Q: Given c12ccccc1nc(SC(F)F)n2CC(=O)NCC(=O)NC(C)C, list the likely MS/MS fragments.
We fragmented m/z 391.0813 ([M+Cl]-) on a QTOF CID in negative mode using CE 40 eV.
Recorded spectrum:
82.978 65
131.060 9
156.057 15
158.069 5
158.073 27
161.016 6
161.018 5
161.021 4
172.048 7
172.051 14
172.055 25
184.052 4
186.067 100
212.046 8
271.120 55
305.109 68
Collision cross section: 185.5
